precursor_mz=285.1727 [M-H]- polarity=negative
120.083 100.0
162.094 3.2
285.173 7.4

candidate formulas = C13H23FN4O2 (-1.8 ppm), C16H22N4O (+2.1 ppm), C15H27ClN2O (-4.2 ppm), C11H22F4N4 (+6.7 ppm); 11 CHNOPSFCl formulas within 10 ppm
formula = C16H22N4O
fragments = 162.094 C10H12NO-; 120.083 C8H10N-
name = N-(2-ethylphenyl)-3-[(1-methyl-1H-pyrazol-4-yl)amino]butanamide
smiles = CCc1ccccc1NC(=O)CC(C)Nc1cnn(C)c1
instrument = Bruker timsTOF Pro 2
collision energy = 20/40/60 eV combined
ccs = 173.8
